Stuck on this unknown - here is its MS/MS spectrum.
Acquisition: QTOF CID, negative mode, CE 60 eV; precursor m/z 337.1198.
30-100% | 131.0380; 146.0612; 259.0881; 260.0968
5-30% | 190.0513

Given [M-H]-, one obtains M = 337.1198 + 1.0073 = 338.1271 Da.
Formula: C19H18N2O4, +1.2 ppm, RDBE 12 (one of 70 candidates at 10 ppm).
Product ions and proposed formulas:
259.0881 C17H11N2O-, loss of C2H6O3
190.0513 C10H8NO3-, loss of C9H9NO
146.0612 C9H8NO-, loss of C10H9NO3
131.0380 C8H5NO-, loss of C11H12NO3
Best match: COC(=O)c1ccc(C)c(NC(=O)c2ccc3c(c2)CCC(=O)N3)c1 [C19H18N2O4]
